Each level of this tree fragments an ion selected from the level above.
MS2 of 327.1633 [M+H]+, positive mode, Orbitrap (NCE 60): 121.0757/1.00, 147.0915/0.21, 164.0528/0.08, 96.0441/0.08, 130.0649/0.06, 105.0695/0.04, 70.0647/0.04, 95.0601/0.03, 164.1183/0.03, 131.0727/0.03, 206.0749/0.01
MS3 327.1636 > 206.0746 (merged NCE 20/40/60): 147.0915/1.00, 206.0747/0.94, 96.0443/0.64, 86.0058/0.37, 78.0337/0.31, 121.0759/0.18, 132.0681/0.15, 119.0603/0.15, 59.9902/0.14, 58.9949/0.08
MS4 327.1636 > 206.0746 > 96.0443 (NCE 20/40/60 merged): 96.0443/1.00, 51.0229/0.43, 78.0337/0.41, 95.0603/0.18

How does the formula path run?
C18H23N4S+ -(C8H11N)-> C10H12N3S+
{"formula": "C18H22N4S", "smiles": "Cc1ccc(NC(=S)N2CCN(c3ccccn3)CC2)c(C)c1"}
